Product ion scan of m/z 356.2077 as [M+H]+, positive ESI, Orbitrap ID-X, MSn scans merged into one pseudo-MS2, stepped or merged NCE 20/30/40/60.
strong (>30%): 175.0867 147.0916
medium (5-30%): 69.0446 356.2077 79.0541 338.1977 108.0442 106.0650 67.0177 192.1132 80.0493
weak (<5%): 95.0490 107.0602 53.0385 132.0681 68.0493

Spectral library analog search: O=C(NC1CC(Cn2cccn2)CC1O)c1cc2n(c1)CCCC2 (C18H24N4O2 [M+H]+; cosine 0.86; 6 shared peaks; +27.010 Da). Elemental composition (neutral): C19H25N5O2. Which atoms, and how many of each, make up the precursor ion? C19H26N5O2+. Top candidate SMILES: Cc1nc(C2CC2)nc(C)c1C(=O)NC1CC(Cn2cccn2)CC1O.
